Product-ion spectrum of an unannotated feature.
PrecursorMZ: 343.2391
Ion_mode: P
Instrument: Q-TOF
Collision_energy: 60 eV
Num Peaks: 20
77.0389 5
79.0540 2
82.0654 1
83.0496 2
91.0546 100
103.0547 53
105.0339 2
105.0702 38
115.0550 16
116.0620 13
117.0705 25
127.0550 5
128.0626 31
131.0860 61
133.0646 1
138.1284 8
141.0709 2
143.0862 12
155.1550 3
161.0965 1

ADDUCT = [M+H]+
FORMULA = C21H30N2O2
RDBE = 8
GROUPS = amide, secondary amine, benzene ring, piperidine, pyrrolidine
SMILES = O=C(N1CCC(C2CCNC2)CC1)C1(c2ccccc2)CCOCC1
